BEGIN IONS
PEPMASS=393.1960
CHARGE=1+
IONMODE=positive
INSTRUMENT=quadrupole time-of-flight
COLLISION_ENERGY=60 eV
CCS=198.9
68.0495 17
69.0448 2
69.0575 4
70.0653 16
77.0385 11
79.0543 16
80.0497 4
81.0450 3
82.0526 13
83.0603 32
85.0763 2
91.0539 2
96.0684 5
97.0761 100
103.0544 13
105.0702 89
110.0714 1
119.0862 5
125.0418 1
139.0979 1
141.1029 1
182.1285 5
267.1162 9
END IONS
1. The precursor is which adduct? [M+H]+
2. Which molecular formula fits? C19H28N4O3S
3. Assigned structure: Cc1ccc(C)c(S(=O)(=O)N2CCN(Cc3noc(C(C)(C)C)n3)CC2)c1
